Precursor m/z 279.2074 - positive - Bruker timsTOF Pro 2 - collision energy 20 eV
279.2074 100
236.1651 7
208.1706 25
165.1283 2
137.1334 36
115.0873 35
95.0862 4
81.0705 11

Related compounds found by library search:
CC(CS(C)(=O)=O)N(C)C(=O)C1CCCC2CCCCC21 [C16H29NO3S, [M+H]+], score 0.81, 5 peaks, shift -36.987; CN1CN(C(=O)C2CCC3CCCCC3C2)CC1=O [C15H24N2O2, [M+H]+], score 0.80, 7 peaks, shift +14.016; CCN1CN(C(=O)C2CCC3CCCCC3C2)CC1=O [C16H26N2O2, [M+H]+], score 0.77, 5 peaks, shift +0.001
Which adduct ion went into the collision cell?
[M+H]+
Which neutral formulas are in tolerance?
C16H26N2O2 (+2.5 ppm), C14H31O3P (-3.4 ppm), C15H31ClO2 (-4.1 ppm); 8 CHNOPSFCl formulas within 10 ppm
Proposed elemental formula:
C16H26N2O2
Parent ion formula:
C16H27N2O2+
Which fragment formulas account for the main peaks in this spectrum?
236.1651 C14H22NO2+, 208.1706 C13H22NO+, 137.1334 C10H17+, 115.0873 C5H11N2O+, 81.0705 C6H9+
What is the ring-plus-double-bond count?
5
SMILES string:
CC1C(=O)N(C)CN1C(=O)C1CCC2CCCCC2C1
